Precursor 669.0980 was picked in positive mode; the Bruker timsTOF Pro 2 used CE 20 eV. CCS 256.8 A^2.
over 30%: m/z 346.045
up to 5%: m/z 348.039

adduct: [2M+Na]+
formula: C17H13N3S2
